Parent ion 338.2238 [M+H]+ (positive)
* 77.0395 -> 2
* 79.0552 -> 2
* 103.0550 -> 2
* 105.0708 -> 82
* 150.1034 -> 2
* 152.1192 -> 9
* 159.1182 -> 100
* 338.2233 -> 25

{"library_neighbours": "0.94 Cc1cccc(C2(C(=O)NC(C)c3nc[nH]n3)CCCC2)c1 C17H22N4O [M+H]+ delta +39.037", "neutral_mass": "337.2154", "formula": "C21H27N3O", "diagnostic_ions": "77.0395 = phenyl", "smiles": "Cc1cccc(C2(C(=O)N3CCC(c4ccn[nH]4)CC3)CCCC2)c1", "instrument": "Bruker timsTOF Pro 2", "collision_energy": "20/40/60 eV combined", "ccs": "180.4"}
